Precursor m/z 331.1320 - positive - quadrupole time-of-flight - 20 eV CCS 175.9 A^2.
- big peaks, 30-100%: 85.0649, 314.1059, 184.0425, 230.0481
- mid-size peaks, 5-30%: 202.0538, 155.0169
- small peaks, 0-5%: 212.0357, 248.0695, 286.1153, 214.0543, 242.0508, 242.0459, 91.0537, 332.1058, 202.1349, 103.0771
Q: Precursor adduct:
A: [M+NH4]+
Q: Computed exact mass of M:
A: 313.0984
Q: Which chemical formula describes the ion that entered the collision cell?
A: C14H23N2O5S+
Q: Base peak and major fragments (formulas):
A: 314.1059 C14H20NO5S+, 230.0481 C9H12NO4S+, 202.0538 C8H12NO3S+, 184.0425 C8H10NO2S+, 155.0169 C7H7O2S+, 85.0649 C5H9O+
Q: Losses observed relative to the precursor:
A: H3N (ammonia from the adduct) to 314.1059
Q: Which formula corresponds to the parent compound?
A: C14H19NO5S
Q: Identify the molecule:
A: (oxolan-3-yl)methyl 2-(4-methylbenzenesulfonamido)acetate
Q: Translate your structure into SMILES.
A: Cc1ccc(S(=O)(=O)NCC(=O)OCC2CCOC2)cc1
